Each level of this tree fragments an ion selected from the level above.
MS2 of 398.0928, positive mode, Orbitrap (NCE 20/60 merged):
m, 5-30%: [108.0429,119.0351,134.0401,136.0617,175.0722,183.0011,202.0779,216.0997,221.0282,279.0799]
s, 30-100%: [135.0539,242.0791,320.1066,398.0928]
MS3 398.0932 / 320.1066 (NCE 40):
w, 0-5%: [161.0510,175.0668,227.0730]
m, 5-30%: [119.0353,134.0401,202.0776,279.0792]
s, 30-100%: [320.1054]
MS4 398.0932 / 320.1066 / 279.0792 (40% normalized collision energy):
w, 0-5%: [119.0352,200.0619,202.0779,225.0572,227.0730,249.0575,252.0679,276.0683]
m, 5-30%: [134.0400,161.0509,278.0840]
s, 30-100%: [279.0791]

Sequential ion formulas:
C18H14ClFN7O+, minus C2H3ClO gives C16H11FN7+, minus C2H3N gives C14H8FN6+
{"adduct": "[M+H]+", "formula": "C18H13ClFN7O", "name": "TM-N1324", "smiles": "Cc1nn(-c2ncnc3nc[nH]c23)c2c1C(c1ccc(F)cc1Cl)CC(=O)N2"}
